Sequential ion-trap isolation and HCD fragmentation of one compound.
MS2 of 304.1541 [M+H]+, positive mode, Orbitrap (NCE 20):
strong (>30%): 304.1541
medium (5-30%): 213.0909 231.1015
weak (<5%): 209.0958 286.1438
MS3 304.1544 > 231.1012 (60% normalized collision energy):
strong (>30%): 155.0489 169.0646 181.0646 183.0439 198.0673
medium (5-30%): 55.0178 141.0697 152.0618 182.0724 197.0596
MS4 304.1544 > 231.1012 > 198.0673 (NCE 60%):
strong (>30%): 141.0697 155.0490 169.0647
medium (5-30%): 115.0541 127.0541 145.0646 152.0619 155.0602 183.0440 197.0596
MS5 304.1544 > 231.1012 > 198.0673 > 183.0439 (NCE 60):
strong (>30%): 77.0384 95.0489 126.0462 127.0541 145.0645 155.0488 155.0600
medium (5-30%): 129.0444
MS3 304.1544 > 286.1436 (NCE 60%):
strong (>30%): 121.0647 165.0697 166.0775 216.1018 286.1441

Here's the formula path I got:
C17H22NO4+ -(C3H7NO)-> C14H15O3+ -(CH5O)-> C13H10O2+ -(CH3)-> C12H7O2+
C17H22NO4+ -(H2O)-> C17H20NO3+
{"formula": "C17H21NO4", "class": "Alkaloids and derivatives / Amaryllidaceae alkaloids", "smiles": "C[N+]1([O-])CCC23C=CC(O)CC2Oc2c(OC)ccc(c23)C1", "name": "Galanthamine N-Oxide", "reported_from": "Lycoris sanguinea, Lycoris radiata, among others"}
